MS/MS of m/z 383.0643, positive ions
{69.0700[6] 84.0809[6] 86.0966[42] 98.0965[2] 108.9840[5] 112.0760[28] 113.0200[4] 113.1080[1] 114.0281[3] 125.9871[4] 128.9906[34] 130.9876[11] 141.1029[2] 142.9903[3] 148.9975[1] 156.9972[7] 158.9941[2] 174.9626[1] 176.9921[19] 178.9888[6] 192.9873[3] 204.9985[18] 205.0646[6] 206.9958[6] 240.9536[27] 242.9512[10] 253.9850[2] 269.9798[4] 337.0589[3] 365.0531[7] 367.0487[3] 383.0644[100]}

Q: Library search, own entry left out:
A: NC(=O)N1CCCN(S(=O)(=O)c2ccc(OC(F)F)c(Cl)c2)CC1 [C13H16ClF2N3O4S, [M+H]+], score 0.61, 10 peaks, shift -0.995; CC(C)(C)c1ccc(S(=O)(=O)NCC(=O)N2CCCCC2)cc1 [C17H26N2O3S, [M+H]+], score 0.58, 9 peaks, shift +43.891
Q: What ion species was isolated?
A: [M+H]+
Q: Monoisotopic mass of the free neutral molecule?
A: 382.0566
Q: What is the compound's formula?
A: C14H17ClF2N2O4S
Q: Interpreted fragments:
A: 365.0531 C14H16ClF2N2O3S+, 240.9536 C7H4ClF2O3S+, 205.0646 C7H13N2O3S+, 128.9906 C6H3ClF+, 112.0760 C6H10NO+, 86.0966 C5H12N+, 84.0809 C5H10N+, 69.0700 C5H9+
Q: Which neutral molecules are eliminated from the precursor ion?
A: H2O (water) to 365.0531
Q: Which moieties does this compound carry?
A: amide, sulfonamide, benzene ring, piperidine, aryl chloride
Q: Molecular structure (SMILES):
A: O=C(CNS(=O)(=O)c1ccc(OC(F)F)c(Cl)c1)N1CCCCC1
Q: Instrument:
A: Bruker timsTOF Pro 2
Q: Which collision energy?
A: stepped 20/40/60 eV
Q: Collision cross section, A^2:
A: 185.8
